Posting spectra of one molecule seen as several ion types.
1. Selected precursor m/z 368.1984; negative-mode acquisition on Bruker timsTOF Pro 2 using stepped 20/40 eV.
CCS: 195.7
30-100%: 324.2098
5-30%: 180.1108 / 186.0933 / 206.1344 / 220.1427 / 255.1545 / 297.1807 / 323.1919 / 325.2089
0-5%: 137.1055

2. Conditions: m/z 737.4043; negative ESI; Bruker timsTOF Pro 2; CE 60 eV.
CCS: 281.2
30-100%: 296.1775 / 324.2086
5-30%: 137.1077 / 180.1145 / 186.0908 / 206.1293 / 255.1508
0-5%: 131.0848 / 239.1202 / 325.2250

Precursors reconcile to 369.2057 from 368.1984 as [M-H]-; 369.2058 from 737.4043 as [2M-H]-.
formula	C21H27N3O3
fragments	from the [M-H]- precursor, 324.2098 C20H26N3O-; 186.0933 C12H12NO-
smiles	CCn1cc(C(=O)N2CCC(C(=O)O)(c3ccccc3)CC2)c(C(C)C)n1
